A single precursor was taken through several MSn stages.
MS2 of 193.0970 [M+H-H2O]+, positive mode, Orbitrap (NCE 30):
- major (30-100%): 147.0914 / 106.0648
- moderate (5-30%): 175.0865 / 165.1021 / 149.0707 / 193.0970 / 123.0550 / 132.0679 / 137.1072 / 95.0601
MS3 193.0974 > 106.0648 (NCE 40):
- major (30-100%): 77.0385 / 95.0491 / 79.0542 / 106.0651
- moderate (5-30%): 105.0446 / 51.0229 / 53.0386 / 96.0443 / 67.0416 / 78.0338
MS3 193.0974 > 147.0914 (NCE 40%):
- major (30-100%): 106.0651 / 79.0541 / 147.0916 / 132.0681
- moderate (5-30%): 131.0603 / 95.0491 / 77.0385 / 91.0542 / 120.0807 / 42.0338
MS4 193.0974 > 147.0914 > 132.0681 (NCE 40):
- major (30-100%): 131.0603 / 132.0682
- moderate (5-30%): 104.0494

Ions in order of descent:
C10H13N2O2+ -(C3H5NO2)-> C7H8N+
C10H13N2O2+ -(CH2O2)-> C9H11N2+ -(CH3)-> C8H8N2+
Question: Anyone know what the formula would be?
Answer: C10H14N2O3
Question: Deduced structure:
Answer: Cn1cc(C(=O)O)c(C2CCOCC2)n1
